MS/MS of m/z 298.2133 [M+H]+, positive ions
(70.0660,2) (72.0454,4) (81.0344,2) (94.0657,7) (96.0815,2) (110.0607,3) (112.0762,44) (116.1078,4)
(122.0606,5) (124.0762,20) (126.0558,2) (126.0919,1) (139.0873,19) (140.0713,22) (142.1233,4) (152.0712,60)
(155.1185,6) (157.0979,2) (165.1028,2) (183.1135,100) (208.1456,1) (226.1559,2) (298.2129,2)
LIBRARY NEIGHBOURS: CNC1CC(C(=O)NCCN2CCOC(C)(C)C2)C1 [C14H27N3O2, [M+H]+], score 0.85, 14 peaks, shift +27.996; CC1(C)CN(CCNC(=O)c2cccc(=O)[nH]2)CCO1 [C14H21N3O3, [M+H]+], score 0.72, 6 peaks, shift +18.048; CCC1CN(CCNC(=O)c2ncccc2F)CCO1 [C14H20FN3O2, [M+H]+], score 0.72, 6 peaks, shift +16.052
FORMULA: C15H27N3O3
FRAGMENTS: 183.1135 C9H15N2O2+; 152.0712 C8H10NO2+; 112.0762 C6H10NO+
SMILES: CN1CCC(C(=O)NCCN2CCOCC2(C)C)CC1=O
INSTRUMENT: Bruker timsTOF Pro 2
COLLISION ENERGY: 40 eV
CCS: 163.6
